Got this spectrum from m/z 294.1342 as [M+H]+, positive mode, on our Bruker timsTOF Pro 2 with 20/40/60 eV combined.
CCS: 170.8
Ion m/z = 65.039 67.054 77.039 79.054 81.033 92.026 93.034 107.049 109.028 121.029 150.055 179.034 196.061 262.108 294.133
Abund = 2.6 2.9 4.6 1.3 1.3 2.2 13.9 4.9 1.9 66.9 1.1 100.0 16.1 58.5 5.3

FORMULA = C15H19NO5
GROUPS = carboxylic acid; amide; methoxy; benzene ring
SMILES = COC1CCCC1NC(=O)c1ccc(OCC(=O)O)cc1
